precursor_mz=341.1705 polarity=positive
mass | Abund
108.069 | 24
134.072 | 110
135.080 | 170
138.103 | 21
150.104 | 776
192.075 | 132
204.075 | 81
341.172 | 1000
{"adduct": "[M+H]+", "candidate_formulas": "C11H25ClN6O4 (+1.9 ppm), C15H19F3N6 (+2.6 ppm), C16H27ClF2O3 (+4.5 ppm); 46 CHNOPSFCl formulas within 10 ppm", "formula": "C15H19F3N6", "fragments": "204.075 C8H9F3N3+, 192.075 C7H9F3N3+, 150.104 C8H12N3+, 134.072 C7H8N3+", "smiles": "CC(C)c1cc(NCc2nnc3n2CCC(C(F)(F)F)C3)ncn1", "instrument": "Bruker timsTOF Pro 2", "collision_energy": "20/40/60 eV combined", "ccs": "185.7"}
